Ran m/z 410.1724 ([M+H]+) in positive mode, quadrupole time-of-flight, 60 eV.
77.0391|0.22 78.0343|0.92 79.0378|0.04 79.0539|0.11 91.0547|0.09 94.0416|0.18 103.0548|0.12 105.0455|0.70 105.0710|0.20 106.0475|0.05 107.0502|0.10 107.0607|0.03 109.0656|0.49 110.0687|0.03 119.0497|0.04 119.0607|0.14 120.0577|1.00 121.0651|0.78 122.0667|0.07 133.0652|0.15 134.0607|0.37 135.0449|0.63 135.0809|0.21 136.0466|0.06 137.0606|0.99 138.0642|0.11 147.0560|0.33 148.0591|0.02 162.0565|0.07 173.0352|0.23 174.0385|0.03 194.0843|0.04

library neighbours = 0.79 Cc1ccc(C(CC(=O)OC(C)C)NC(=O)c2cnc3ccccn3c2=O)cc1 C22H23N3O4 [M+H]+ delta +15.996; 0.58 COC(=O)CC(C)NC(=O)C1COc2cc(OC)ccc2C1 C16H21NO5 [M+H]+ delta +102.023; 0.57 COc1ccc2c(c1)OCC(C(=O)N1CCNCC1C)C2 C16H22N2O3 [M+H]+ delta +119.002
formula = C22H23N3O5
diagnostic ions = 77.0391 = phenyl
smiles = COc1ccc(C(CC(=O)OC(C)C)NC(=O)c2cnc3ccccn3c2=O)cc1
